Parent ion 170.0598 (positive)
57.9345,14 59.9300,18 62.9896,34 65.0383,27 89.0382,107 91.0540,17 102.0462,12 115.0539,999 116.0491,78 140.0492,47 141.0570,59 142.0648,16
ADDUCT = [M+H-H2O]+
NEUTRAL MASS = 187.0633
CANDIDATE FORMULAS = C11H9NO2 (-1.3 ppm), C6H10ClN5 (+3.3 ppm)
FORMULA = C11H9NO2
NEUTRAL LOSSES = CH2O (formaldehyde) to 140.0492
SMILES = Cc1ccc2cccc(C(=O)O)c2n1
INSTRUMENT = Orbitrap ID-X
COLLISION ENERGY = NCE 60%
